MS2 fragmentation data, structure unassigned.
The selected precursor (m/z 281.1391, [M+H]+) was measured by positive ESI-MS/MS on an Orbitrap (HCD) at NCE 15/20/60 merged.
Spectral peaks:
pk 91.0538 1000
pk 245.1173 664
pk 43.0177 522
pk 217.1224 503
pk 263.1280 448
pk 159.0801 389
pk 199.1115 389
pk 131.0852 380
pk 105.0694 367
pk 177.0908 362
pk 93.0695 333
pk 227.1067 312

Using [M+H]+, the arithmetic 281.1391 - 1.0073 gives 280.1318 Da for M.
My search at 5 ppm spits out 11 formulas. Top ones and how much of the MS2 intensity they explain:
C8H20N6O3S +0.2 ppm, 57%
C16H16N4O -2.1 ppm, 68%
C15H20O5 +2.7 ppm, 76%
Checked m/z 217.1224 again - fits C14H17O2+ under C15H20O5, nothing fits under C16H16N4O.
Best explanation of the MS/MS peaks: C15H20O5 (+2.7 ppm, RDBE 6).
Peak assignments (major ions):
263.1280 C15H19O4+, loss of water (H2O)
245.1173 C15H17O3+, loss of two waters (H4O2)
217.1224 C14H17O2+, loss of CH4O3
199.1115 C14H15O+, loss of CH6O4
177.0908 C11H13O2+, loss of C4H8O3
159.0801 C11H11O+, loss of C4H10O4
131.0852 C10H11+, loss of C5H10O5
105.0694 C8H9+, loss of C7H12O5
43.0177 C2H3O+, loss of C13H18O4
These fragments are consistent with Artemisitene, C15H20O5 (C=C1C(=O)OC2OC3(C)CCC4C(C)CCC1C24OO3).
Which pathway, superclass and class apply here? Terpenoids; Sesquiterpenoids; Arteminisin
Has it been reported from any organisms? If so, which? Artemisia carvifolia, Artemisia apiacea, Artemisia annua
